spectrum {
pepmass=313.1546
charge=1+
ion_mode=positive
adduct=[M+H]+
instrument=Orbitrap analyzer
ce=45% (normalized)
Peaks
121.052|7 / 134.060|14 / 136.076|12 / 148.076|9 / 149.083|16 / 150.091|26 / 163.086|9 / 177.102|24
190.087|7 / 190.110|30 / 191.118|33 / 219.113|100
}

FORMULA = C18H20N2O3
PRECURSOR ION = C18H21N2O3+
FRAGMENTS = 219.113 C12H15N2O2+; 191.118 C11H15N2O+; 190.110 C11H14N2O+
GROUPS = methoxy; aniline nitrogen; carbamate; benzene ring; piperazine
SMILES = COc1ccccc1N1CCN(C(=O)Oc2ccccc2)CC1
NAME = phenyl 4-(2-methoxyphenyl)piperazine-1-carboxylate
